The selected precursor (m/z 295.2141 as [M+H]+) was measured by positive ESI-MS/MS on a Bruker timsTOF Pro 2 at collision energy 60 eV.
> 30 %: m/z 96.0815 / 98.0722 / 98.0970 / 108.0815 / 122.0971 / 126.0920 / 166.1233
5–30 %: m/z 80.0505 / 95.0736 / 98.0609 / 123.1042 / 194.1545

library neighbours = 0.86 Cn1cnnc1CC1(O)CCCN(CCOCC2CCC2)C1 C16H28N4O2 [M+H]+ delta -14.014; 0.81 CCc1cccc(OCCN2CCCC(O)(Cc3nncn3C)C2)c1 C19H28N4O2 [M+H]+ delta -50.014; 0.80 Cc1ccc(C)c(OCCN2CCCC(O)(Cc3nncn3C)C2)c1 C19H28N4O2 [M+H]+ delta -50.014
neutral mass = 294.2056
formula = C15H26N4O2
precursor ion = C15H27N4O2+
fragments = 194.1545 C12H20NO+; 166.1233 C10H16NO+; 126.0920 C7H12NO+; 122.0971 C8H12N+; 108.0815 C7H10N+; 98.0970 C6H12N+; 98.0722 C4H8N3+; 96.0815 C6H10N+
rdbe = 5
smiles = Cn1cnnc1CC1(O)CCCN(CCOC2CCC2)C1
